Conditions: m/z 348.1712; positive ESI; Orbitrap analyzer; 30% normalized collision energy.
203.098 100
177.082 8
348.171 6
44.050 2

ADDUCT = [M+H]+
CANDIDATE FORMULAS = C10H26FN5O5S (+0.2 ppm), C18H22FN3O3 (-1.7 ppm), C11H19F2N9O2 (+2.7 ppm), C12H27ClFN3O5 (+4.6 ppm); 25 CHNOPSFCl formulas within 5 ppm
FORMULA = C18H22FN3O3
PRECURSOR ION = C18H23FN3O3+
FRAGMENTS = 203.098 C12H12FN2+; 177.082 C10H10FN2+
SMILES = c1cc(-n2ncc(C(C)NC(=O)C3(O)CCOCC3)c2C)ccc1F
